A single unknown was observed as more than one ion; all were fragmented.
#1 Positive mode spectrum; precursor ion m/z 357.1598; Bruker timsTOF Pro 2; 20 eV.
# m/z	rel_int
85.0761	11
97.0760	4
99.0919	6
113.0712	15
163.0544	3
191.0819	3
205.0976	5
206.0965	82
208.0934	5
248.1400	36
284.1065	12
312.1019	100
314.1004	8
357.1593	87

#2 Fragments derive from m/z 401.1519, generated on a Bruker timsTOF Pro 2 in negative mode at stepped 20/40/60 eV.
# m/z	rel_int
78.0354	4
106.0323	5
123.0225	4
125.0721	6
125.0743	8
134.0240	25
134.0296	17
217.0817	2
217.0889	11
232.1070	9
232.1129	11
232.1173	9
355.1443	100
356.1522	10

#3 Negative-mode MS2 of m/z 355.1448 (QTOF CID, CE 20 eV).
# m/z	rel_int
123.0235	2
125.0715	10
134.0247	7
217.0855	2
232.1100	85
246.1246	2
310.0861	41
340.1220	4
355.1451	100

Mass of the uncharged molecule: 356.1525 from 357.1598 as [M+H]+, 356.1537 from 401.1519 as [M+HCOO]-, 356.1521 from 355.1448 as [M-H]-.
formula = C15H24N4O4S
fragments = from the [M+HCOO]- precursor, 356.1522 C15H24N4O4S-; 355.1443 C15H23N4O4S-; 232.1070 C12H14N3O2-; 134.0296 C4H8NO2S-; 134.0240 C7H4NO2-
smiles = COc1ccc(NC(=O)CN2CCN(S(=O)(=O)N(C)C)CC2)cc1
